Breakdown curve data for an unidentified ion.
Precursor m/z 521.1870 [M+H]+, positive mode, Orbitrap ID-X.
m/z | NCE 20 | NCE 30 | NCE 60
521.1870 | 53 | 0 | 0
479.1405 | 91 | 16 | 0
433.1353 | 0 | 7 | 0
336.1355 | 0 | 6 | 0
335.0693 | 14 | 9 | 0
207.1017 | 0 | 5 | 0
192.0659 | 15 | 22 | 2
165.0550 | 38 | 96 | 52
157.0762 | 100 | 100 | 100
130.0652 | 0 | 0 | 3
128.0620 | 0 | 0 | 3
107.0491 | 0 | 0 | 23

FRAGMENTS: 479.1405 C24H23N4O5S+; 335.0693 C15H15N2O5S+; 165.0550 C9H9O3+; 157.0762 C10H9N2+; 107.0491 C7H7O+
FORMULA: C27H28N4O5S
SMILES: CC(C)OC(=O)COc1cccc(CN(Cc2ccc(-n3cccn3)cc2)S(=O)(=O)c2cccnc2)c1
NAME: Taprenepag isopropyl
